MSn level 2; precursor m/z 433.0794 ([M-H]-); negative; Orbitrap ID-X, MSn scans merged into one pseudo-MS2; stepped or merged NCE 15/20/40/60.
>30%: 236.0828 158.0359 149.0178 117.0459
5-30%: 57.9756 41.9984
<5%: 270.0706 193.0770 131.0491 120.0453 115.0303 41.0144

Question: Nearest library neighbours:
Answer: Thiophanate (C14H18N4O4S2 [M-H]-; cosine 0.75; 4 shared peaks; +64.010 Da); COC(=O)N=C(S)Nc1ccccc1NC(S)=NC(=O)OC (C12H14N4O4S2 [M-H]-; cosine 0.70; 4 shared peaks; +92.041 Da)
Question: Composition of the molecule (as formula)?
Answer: C22H18N4O2S2
Question: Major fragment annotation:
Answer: 270.0706 C14H12N3OS-; 149.0178 C7H5N2S-; 57.9756 CNS-; 41.9984 CNO-
Question: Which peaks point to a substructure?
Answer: 41.9984 = cyanate
Question: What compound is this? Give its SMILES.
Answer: c1cccc(C(=O)NC(=S)Nc2ccccc2NC(=S)NC(=O)c2ccccc2)c1
